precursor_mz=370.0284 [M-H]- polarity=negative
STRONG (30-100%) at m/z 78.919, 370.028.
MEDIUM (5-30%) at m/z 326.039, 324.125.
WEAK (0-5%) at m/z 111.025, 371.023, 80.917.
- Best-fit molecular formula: C15H18BrNO5
- Top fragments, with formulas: 326.039 C14H17BrNO3-; 78.919 Br-
- Which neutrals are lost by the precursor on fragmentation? CO2 (carbon dioxide) to 326.039
- Structure, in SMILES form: COCC1(NC(=O)c2cc(Br)cc(C(=O)O)c2)CCOCC1
- Instrument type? Bruker timsTOF Pro 2
- Energy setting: stepped 20/40/60 eV
- Collision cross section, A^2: 186.0
